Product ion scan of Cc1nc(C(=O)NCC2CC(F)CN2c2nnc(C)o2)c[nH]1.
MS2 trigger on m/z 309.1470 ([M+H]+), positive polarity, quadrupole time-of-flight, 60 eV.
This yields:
mz:
80.0504, 81.0463, 82.0660, 83.0250, 102.0724, 109.0405, 159.1049, 183.1045
intensity:
0.06, 0.24, 0.12, 0.16, 0.18, 1.00, 0.18, 0.06
CCS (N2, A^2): 171.6
